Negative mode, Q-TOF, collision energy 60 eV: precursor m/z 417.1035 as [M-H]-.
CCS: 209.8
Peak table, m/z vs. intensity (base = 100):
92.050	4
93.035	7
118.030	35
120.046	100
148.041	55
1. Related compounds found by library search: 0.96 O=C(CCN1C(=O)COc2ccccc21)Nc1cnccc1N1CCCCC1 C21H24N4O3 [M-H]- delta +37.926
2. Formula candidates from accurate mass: C22H18N4O3S (+1.9 ppm), C14H22F4N4O2S2 (-3.0 ppm), C10H18F4N10S2 (+3.4 ppm), C12H24FN4O7PS (+4.9 ppm), C19H28Cl2N2S2 (+8.8 ppm); 230 CHNOPSFCl formulas within 10 ppm
3. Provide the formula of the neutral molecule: C22H18N4O3S
4. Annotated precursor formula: C22H17N4O3S-
5. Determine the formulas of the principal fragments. 148.041 C8H6NO2-; 120.046 C7H6NO-; 118.030 C7H4NO-; 93.035 C6H5O-; 92.050 C6H6N-
6. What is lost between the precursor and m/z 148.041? C14H11N3OS
7. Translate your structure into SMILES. O=C(CCN1C(=O)COc2ccccc21)Nc1ccc(-c2cn3ccsc3n2)cc1
8. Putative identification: N-(4-{imidazo[2,1-b][1,3]thiazol-6-yl}phenyl)-3-(3-oxo-3,4-dihydro-2H-1,4-benzoxazin-4-yl)propanamide
